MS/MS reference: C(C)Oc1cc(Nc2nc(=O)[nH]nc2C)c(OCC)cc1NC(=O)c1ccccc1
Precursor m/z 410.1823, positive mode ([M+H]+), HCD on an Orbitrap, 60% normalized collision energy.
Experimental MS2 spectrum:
105.033:100[C7H5O+] 95.049:24 77.038:7[C6H5+] 83.024:7 100.050:4 53.038:3
